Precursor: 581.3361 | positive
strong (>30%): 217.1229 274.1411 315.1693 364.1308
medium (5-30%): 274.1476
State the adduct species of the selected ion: [2M+H]+
What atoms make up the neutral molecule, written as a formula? C16H22N2O3
Report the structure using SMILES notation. NC(=O)CNC(=O)c1cccc(OCC2CCCCC2)c1
Instrument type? Bruker timsTOF Pro 2
Energy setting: 40 eV
Collision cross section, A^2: 237.8
